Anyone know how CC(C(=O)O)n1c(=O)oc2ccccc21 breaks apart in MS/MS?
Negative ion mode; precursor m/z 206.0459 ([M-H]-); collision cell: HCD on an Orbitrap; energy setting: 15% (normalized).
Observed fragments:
• 206.0451 : 0.03
• 162.0553 : 1.00
• 134.0604 : 0.74
• 134.0243 : 0.31
• 118.0657 : 0.07
